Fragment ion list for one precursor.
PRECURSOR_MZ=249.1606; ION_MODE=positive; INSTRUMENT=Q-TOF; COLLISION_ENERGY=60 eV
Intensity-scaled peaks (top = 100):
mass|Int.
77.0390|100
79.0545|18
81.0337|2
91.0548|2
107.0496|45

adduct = [M+H]+
formula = C14H20N2O2
smiles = c1(OC(C)C)cccc(CNC(=O)NCC=C)c1
